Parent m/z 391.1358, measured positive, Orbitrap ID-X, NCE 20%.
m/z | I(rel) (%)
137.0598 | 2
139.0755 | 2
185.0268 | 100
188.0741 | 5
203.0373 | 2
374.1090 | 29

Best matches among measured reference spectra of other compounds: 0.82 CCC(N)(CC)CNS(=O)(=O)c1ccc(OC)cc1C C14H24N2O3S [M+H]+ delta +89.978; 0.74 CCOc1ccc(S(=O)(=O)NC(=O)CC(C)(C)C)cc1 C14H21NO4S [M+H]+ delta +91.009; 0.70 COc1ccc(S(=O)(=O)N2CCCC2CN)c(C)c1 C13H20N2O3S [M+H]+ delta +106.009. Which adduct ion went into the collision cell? [M+NH4]+. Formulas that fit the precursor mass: C12H19F4N5S2 (+0.5 ppm), C16H23NO5S2 (+0.6 ppm), C19H20ClN3OS (+1.1 ppm), C9H21ClFN9S2 (-3.8 ppm), C18H25Cl2NOS (-3.8 ppm); 55 CHNOPSFCl formulas within 5 ppm. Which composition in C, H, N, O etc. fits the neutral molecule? C16H23NO5S2. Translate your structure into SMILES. C1C2(CCCN(S(=O)(=O)c3ccc(OC)cc3C)C2)CCS1(=O)=O.
